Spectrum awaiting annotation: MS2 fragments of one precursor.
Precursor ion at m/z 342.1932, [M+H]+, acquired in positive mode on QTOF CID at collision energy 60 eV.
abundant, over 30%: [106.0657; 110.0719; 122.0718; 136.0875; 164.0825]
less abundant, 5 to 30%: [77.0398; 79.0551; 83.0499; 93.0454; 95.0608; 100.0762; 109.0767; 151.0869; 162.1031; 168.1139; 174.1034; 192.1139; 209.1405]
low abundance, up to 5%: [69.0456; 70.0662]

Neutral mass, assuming [M+H]+: 342.1932 - 1.0073 = 341.1859 Da.
We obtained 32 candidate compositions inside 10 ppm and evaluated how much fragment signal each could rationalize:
C15H24FN5O3 -1.2 ppm, 100%
C18H23N5O2 +2.2 ppm, 100%
C16H28N3O3P -2.7 ppm, 100%
C17H28ClN3O2 -3.2 ppm, 99%
C15H27N5O2S -7.7 ppm, 100%
Candidate C18H23N5O2 preferred (+2.2 ppm, RDBE 10); candidates such as C15H24FN5O3 achieve the same coverage only with more heteroatom kinds.
How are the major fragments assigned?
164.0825 C8H10N3O+, loss of C10H14N2O
136.0875 C7H10N3+, loss of C11H14N2O2
122.0718 C6H8N3+, loss of C12H16N2O2
110.0719 C5H8N3+, loss of C13H16N2O2
106.0657 C7H8N+, loss of C11H16N4O2
Fragment-to-structure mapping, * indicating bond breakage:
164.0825 *COCC(*)Nc1ccnc(C)n1
136.0875 *CC(*)Nc1ccnc(C)n1
122.0718 *C(*)Nc1ccnc(C)n1
110.0719 *Nc1ccnc(C)n1
Note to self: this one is Cc1nccc(NC2COCCC2NC(=O)c2[nH]ccc2C2CC2)n1, C18H23N5O2.
Stereochemistry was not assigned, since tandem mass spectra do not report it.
